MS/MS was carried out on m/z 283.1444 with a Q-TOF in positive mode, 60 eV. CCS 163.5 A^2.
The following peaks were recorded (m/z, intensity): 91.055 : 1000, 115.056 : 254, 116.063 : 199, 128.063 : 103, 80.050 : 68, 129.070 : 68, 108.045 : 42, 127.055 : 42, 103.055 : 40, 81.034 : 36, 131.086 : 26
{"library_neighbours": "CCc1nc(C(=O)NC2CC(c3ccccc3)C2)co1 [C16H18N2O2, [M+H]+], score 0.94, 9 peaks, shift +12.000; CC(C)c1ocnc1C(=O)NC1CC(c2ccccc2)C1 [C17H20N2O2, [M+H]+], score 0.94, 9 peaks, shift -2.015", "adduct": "[M+H]+", "candidate_formulas": "C8H20FN6O2P (+0.7 ppm), C17H18N2O2 (+1.0 ppm), C14H19FN2O3 (-3.0 ppm), C13H24ClFO3 (-9.5 ppm), C15H17F3N2 (+9.7 ppm); 24 CHNOPSFCl formulas within 10 ppm", "formula": "C17H18N2O2", "smiles": "O=C(NCC1CC1c1ccccc1)c1ocnc1C1CC1", "name": "4-cyclopropyl-N-{[(1R,2R)-2-phenylcyclopropyl]methyl}-1,3-oxazole-5-carboxamide"}
